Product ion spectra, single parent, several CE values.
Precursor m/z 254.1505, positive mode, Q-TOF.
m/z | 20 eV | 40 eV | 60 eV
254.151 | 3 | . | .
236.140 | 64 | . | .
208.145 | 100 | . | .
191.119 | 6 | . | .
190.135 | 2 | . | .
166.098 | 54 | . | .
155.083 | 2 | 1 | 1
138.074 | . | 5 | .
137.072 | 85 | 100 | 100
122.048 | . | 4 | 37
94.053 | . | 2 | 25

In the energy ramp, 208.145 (C11H18N3O+) starts as the base peak and 137.072 (C7H9N2O+) ends as it.
Q: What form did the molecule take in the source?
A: [M+H]+
Q: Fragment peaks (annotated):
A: 236.140 C12H18N3O2+; 208.145 C11H18N3O+; 166.098 C8H12N3O+; 137.072 C7H9N2O+; 122.048 C6H6N2O+; 94.053 C5H6N2+
Q: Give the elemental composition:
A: C12H19N3O3
Q: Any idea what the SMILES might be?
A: CC(C)c1cc(C(=O)NCC(C)(C)C(=O)O)n[nH]1
